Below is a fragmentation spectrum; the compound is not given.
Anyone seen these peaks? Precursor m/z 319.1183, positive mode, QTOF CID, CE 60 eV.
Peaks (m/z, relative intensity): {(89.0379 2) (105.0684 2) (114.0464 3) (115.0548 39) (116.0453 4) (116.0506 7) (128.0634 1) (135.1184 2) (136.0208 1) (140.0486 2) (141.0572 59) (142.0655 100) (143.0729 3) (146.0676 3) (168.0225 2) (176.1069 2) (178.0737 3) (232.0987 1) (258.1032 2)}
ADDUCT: [M+H]+
NEUTRAL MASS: 318.1117
PRECURSOR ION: C18H15N4O2+
FRAGMENTS: 142.0655 C10H8N+; 141.0572 C10H7N+
FORMULA: C18H14N4O2
RDBE: 14
GROUPS: carboxylic acid; aniline nitrogen; benzene ring; pyridine; pyrazole
SMILES: O=C(O)c1n[nH]c2ccc(NCc3cccc4cccnc34)cc12
